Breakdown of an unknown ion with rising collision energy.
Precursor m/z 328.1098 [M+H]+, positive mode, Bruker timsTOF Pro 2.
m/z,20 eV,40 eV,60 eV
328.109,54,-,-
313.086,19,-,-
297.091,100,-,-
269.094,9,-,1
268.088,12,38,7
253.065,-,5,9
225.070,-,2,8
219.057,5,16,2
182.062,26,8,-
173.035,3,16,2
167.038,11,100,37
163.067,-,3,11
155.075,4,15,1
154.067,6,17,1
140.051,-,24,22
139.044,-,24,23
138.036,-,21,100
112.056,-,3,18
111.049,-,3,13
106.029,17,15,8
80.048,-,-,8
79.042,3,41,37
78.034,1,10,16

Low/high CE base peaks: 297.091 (C16H12FN3O2+) / 138.036 (C7H5FNO+).
FRAGMENTS	313.086 C16H12FN3O3+, 297.091 C16H12FN3O2+, 268.088 C15H11FN3O+, 219.057 C11H8FN2O2+, 182.062 C9H9FNO2+, 173.035 C9H5N2O2+, 167.038 C8H6FNO2+, 155.075 C8H10FNO+
FORMULA	C17H14FN3O3
SMILES	COc1cc(F)ccc1N(C)C(=O)c1cc(-c2cccnc2)on1
